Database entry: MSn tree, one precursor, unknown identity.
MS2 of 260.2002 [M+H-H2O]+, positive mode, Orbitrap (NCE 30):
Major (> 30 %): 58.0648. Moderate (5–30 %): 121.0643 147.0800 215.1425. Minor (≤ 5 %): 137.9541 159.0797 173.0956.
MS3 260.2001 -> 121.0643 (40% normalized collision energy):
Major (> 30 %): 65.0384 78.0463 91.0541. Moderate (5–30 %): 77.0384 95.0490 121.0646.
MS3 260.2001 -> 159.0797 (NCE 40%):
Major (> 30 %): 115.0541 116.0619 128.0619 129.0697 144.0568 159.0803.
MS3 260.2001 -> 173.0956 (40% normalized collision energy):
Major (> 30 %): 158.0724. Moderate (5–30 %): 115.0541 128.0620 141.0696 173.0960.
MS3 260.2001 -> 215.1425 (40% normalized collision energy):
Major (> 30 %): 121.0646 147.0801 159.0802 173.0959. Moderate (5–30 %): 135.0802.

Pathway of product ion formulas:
C17H26NO+ -(C9H17N)-> C8H9O+
C17H26NO+ -(C6H15N)-> C11H11O+
C17H26NO+ -(C5H13N)-> C12H13O+
C17H26NO+ -(C2H7N)-> C15H19O+
Question: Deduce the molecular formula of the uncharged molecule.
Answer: C17H27NO2
Question: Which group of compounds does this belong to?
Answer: Anisoles
Question: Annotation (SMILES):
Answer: COc1ccc(C(CN(C)C)C2(O)CCCCC2)cc1
Question: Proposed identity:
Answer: venlafaxine
